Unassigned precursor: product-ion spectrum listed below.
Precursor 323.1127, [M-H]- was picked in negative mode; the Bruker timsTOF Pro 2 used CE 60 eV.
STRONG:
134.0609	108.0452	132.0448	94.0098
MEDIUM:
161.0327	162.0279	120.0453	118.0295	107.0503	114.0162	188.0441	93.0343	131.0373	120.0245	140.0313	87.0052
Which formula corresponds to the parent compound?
C15H15F3N4O
Annotated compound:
3-{4-[6-(trifluoromethyl)pyridazin-3-yl]piperazin-1-yl}phenol
Can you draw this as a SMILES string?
Oc1cccc(N2CCN(c3ccc(C(F)(F)F)nn3)CC2)c1
